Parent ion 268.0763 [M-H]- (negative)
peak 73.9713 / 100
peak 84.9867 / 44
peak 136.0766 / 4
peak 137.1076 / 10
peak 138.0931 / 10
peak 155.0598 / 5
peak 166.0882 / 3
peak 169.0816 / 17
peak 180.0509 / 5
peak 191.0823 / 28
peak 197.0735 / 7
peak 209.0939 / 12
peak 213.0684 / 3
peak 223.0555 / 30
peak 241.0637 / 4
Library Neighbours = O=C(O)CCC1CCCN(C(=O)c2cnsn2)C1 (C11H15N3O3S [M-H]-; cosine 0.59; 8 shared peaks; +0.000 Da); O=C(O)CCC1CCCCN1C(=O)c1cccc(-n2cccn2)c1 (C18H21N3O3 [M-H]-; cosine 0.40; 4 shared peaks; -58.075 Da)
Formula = C11H15N3O3S
Fragments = 241.0637 C10H13N2O3S-; 223.0555 C10H11N2O2S-; 138.0931 C8H12NO-; 136.0766 C8H10NO-; 84.9867 C2HN2S-
Neutral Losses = CHN (hydrogen cyanide) to 241.0637, CH3NO (formamide (or NH3 + CO)) to 223.0555
Smiles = O=C(O)CCC1CCCCN1C(=O)c1cnsn1
Instrument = Bruker timsTOF Pro 2
Collision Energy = 40 eV
Ccs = 159.0
